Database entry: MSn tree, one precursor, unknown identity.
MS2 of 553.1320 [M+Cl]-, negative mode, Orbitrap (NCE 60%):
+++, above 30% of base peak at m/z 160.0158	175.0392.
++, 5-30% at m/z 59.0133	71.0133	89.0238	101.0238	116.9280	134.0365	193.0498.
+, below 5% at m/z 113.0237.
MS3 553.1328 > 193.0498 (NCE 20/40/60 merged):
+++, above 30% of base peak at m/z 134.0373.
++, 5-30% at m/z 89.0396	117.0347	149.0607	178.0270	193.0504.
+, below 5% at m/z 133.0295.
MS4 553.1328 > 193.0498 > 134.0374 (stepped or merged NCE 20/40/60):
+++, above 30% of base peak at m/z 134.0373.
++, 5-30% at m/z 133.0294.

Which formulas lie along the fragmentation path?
C22H30ClO14- -(C12H21ClO10)-> C10H9O4- -(C2H3O2)-> C8H6O2-
FORMULA	C22H30O14
CLASS	Cinnamic acids and derivatives / Hydroxycinnamic acids and derivatives
NP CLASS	Shikimates and Phenylpropanoids > Phenylpropanoids (C6-C3) > Cinnamic acids and derivatives
SMILES	COc1cc(C=CC(=O)OC2C(O)C(CO)OC2(CO)OC2OC(CO)C(O)C(O)C2O)ccc1O
NAME	Sibiricose A5
REPORTED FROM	Polygala tenuifolia, Polygala sibirica, Polygala arillata
